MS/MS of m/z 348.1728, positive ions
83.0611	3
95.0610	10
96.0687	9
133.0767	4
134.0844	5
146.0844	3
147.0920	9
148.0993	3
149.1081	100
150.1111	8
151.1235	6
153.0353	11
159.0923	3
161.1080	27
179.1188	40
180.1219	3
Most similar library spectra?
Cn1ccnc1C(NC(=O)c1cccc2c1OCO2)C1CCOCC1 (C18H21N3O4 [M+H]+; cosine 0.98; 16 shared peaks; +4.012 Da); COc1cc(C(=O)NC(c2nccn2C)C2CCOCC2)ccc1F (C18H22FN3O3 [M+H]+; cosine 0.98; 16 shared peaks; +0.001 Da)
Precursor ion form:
[M+H]+
Monoisotopic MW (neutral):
347.1645
Formula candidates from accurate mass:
C18H22FN3O3 (+2.9 ppm), C18H25N3O2S (-3.5 ppm), C14H26F4NO2P (+5.2 ppm), C13H23ClFN7O (+5.4 ppm), C15H26FN3O3S (-6.8 ppm); 52 CHNOPSFCl formulas within 10 ppm
Formula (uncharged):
C18H22FN3O3
Write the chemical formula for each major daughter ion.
153.0353 C8H6FO2+; 147.0920 C9H11N2+; 96.0687 C5H8N2+
Predicted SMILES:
C(NC(=O)c1cccc(OC)c1F)(c1nccn1C)C1CCOCC1
Which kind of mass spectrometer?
Bruker timsTOF Pro 2
Collision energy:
40 eV
CCS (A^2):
183.9
